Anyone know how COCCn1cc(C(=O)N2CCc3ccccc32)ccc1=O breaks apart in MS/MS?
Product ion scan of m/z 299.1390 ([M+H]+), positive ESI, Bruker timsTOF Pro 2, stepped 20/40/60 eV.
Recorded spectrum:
above 30% of base peak: 150.056,267.113,299.140
5-30%: 96.045,106.029,120.045,121.053,122.024,128.050,180.066
below 5%: 78.034,118.065
